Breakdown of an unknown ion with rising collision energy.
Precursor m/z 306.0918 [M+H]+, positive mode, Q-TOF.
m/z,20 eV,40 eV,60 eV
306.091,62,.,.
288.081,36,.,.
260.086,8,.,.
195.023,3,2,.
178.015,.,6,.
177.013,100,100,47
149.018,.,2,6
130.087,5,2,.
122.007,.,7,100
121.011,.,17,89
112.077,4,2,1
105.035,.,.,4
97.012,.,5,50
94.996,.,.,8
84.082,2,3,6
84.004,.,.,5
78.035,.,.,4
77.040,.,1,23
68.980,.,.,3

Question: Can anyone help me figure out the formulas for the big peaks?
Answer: 288.081 C14H14N3O2S+; 177.013 C8H5N2OS+; 77.040 C6H5+
Question: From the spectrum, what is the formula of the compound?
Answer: C14H15N3O3S
Question: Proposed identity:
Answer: 1-[5-(thiophen-2-yl)-1H-pyrazole-3-carbonyl]piperidine-3-carboxylic acid
Question: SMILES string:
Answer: O=C(O)C1CCCN(C(=O)c2cc(-c3cccs3)[nH]n2)C1
